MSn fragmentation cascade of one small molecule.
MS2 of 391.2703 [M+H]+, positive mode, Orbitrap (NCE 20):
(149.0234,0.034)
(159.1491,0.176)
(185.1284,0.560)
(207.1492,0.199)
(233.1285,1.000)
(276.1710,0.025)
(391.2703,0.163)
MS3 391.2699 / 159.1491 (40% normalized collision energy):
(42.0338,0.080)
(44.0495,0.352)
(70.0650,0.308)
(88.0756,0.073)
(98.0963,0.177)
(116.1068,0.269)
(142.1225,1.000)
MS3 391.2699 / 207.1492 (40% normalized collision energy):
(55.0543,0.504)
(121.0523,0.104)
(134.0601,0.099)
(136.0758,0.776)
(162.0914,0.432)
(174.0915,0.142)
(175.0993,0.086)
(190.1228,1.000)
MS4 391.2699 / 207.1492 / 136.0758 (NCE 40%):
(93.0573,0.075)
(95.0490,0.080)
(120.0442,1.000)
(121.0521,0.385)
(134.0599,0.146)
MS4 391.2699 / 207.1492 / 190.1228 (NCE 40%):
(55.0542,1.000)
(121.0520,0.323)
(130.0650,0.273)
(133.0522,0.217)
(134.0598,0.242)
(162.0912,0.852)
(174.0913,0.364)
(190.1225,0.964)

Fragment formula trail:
C21H35N4O3+, minus C13H16N2O2 gives C8H19N2O+
C21H35N4O3+, minus C9H16N2O2 gives C12H19N2O+, minus C4H9N gives C8H10NO+
C21H35N4O3+, minus C9H16N2O2 gives C12H19N2O+, minus H3N gives C12H16NO+
Based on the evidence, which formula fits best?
C21H34N4O3
Report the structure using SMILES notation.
c1(OC)ccccc1N1CCC(NC(=O)NCCN2CCOC(C)(C)C2)CC1
